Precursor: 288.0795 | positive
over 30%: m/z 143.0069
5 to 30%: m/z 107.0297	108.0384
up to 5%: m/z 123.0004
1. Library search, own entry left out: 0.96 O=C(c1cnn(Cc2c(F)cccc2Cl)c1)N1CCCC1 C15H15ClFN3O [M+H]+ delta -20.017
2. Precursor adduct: [M+H]+
3. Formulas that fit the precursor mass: C13H15ClFNO3 (-0.8 ppm), C11H11F2N3O4 (+1.6 ppm), C8H18ClN3O4S (+5.5 ppm), C17H9N3O2 (+9.6 ppm); 39 CHNOPSFCl formulas within 10 ppm
4. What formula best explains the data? C13H15ClFNO3
5. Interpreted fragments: 143.0069 C7H5ClF+, 108.0384 C7H5F+, 107.0297 C7H4F+
6. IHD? 6
7. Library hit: 3-[2-(2-chloro-6-fluorophenyl)acetamido]-2,2-dimethylpropanoic acid
8. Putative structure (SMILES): CC(C)(CNC(=O)Cc1c(F)cccc1Cl)C(=O)O
9. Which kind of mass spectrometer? Bruker timsTOF Pro 2
10. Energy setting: 60 eV
11. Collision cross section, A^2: 158.5
